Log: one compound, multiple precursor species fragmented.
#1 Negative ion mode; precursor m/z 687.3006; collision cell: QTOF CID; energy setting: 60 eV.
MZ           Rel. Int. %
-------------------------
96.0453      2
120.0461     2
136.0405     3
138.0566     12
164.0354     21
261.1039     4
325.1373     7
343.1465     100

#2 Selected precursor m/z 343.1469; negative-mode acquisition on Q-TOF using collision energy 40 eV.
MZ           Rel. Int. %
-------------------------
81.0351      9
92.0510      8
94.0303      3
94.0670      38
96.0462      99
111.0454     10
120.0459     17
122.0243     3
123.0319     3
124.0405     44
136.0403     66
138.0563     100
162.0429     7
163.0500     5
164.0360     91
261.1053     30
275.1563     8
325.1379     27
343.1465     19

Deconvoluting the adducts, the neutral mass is 344.1539 from 687.3006 as [2M-H]-; 344.1542 from 343.1469 as [M-H]-.
1. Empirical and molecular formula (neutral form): C19H21FN2O3
2. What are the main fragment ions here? from the [M-H]- precursor, 325.1379 C19H18FN2O2-; 164.0360 C8H6NO3-; 138.0563 C7H8NO2-; 136.0403 C7H6NO2-; 124.0405 C6H6NO2-
3. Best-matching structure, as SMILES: Cc1cc(O)cc(=O)n1CC(=O)NCC1(Cc2ccc(F)cc2)CC1
